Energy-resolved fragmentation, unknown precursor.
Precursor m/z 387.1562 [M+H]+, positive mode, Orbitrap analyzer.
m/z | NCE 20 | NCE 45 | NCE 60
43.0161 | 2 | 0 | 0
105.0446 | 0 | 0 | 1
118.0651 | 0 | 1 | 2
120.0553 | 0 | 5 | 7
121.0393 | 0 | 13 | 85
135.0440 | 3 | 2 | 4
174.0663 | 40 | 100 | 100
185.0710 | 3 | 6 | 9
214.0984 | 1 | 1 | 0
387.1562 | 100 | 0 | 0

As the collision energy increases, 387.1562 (C21H19N6O2+) gives way to 174.0663 (C9H8N3O+) as the dominant ion.
Question: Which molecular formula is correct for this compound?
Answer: C21H18N6O2
Question: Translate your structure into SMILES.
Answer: Cc1c(C(=O)N2CC(c3nc(-c4ccncc4)no3)C2)cnn1-c1ccccc1
